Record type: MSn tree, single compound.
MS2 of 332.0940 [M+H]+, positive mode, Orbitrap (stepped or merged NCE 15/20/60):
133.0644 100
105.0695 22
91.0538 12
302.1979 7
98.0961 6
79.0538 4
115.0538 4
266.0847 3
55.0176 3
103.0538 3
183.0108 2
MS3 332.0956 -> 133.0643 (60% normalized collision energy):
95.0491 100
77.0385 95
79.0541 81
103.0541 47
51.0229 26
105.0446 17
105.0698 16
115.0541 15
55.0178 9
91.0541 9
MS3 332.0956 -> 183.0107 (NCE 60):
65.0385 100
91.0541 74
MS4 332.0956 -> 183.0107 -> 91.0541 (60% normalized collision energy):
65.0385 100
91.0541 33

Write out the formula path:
C17H18NO4S+ -(C8H9NO3S)-> C9H9O+
C17H18NO4S+ -(C9H11NO)-> C8H7O3S+ -(CO3S)-> C7H7+
formula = C17H17NO4S
smiles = O=C(CC1OCCc2ccccc21)NS(=O)(=O)c1ccccc1
